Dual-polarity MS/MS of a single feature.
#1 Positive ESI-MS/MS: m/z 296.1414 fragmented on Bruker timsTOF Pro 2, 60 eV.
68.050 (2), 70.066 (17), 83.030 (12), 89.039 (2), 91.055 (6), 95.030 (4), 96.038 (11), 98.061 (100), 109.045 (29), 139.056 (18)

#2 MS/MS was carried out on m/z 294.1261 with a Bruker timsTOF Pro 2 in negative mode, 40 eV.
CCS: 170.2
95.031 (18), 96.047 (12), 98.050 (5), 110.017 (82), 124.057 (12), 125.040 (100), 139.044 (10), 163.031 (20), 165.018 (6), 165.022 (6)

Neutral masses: 295.1341 from 296.1414 as [M+H]+, 295.1334 from 294.1261 as [M-H]-.
Question: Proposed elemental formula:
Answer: C14H18FN3O3
Question: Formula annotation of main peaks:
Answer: from the [M+H]+ precursor, 139.056 C8H8FO+, 109.045 C7H6F+, 98.061 C5H8NO+, 83.030 C5H4F+, 70.066 C4H8N+
Question: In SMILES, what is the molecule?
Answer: COc1cc(F)cc(CNC(=O)NC2CC(=O)N(C)C2)c1
